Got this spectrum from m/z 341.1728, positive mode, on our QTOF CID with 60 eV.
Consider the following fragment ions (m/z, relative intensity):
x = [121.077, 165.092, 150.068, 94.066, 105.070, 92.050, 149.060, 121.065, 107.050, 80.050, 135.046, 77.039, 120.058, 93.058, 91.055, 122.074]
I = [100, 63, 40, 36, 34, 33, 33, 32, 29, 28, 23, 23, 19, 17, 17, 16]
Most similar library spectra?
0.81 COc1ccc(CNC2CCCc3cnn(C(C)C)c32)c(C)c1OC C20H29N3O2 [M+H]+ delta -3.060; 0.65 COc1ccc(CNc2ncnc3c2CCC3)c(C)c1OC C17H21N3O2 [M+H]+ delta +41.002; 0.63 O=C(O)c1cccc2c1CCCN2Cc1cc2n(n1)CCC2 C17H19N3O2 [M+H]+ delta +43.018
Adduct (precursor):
[M+H]+
Formula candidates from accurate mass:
C17H20N6O2 (+2.2 ppm), C16H25ClN4O2 (-3.2 ppm), C14H26F2N2O3S (+6.8 ppm), C19H29ClOS (+8.1 ppm), C15H19F3N6 (+9.4 ppm); 49 CHNOPSFCl formulas within 10 ppm
From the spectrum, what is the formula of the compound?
C17H20N6O2
Assigned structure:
COC1CN(Cc2nc(Cc3ccccc3)no2)CC1c1c[nH]nn1
